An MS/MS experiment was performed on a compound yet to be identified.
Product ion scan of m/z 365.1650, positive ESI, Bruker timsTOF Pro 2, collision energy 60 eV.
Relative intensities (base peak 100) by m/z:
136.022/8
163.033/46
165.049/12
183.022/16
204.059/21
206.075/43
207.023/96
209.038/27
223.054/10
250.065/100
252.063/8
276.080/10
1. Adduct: [M+H]+
2. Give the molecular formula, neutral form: C17H24N4O3S
3. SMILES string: n1c(C)nc2sc(C(=O)OCC)c(C)c2c1N1CCN(CCO)CC1
